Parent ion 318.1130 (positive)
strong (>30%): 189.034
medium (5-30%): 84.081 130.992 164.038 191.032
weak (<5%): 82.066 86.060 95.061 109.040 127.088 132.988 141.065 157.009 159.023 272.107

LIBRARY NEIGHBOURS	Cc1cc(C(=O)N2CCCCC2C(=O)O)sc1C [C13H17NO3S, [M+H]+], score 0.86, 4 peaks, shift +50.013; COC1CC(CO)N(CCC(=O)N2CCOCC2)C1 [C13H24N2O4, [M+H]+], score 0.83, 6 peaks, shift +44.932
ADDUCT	[M+H]+
CANDIDATE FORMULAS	C13H21ClN3O2P (-0.8 ppm), C15H18F3NOS (-1.2 ppm), C12H19N3O5S (+3.7 ppm); 54 CHNOPSFCl formulas within 10 ppm
FORMULA	C12H19N3O5S
FRAGMENTS	272.107 C11H18N3O3S+; 189.034 C6H9N2O3S+; 164.038 C5H10NO3S+; 130.992 C3H3N2O2S+; 84.081 C5H10N+
SMILES	COCCn1cc(S(=O)(=O)N2CCCCC2C(=O)O)cn1
INSTRUMENT	Bruker timsTOF Pro 2
COLLISION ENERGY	40 eV
CCS	170.7
